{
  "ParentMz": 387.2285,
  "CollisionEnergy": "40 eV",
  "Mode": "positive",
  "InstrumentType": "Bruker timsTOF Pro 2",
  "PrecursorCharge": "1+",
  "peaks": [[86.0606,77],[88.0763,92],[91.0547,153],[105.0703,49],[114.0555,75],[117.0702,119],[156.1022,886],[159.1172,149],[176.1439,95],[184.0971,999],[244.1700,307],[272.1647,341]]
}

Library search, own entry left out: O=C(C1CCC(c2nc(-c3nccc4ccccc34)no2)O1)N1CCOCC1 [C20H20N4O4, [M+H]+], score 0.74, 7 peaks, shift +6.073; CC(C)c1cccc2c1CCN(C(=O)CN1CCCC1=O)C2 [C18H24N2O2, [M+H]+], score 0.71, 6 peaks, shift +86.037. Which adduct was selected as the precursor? [M+H]+. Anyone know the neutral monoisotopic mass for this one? 386.2206. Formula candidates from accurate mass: C22H30N2O4 (+1.7 ppm), C20H27FN6O (-4.7 ppm), C12H32Cl2N10 (+6.2 ppm), C19H32ClFN4O (-9.4 ppm); 59 CHNOPSFCl formulas within 10 ppm. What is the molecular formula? C22H30N2O4. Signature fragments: 91.0547 = benzyl/tropylium. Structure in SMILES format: CC1(Cc2ccccc2)CCCN1C(=O)C1CCC(C(=O)N2CCOCC2)O1.
